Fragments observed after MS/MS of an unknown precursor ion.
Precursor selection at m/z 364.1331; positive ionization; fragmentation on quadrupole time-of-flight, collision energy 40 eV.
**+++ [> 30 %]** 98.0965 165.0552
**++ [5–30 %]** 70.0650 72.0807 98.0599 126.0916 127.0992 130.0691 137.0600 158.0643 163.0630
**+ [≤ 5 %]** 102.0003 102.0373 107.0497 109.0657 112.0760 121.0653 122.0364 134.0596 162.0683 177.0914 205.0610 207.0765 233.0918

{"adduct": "[M+H]+", "formula": "C17H21N3O4S", "smiles": "COc1cc(OC)cc(-c2nnc(SC(C)C(=O)N3CCCC3)o2)c1"}
